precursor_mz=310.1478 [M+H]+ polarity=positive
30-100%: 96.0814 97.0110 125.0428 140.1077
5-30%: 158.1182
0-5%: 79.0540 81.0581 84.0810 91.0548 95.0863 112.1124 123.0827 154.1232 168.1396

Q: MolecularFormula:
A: C16H23NO3S
Q: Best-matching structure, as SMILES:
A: CC(Cc1cccs1)C(=O)N1CCCC(CCC(=O)O)C1
Q: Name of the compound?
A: 3-{1-[2-methyl-3-(thiophen-2-yl)propanoyl]piperidin-3-yl}propanoic acid
Q: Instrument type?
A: Bruker timsTOF Pro 2
Q: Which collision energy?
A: 40 eV
Q: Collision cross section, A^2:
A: 167.0
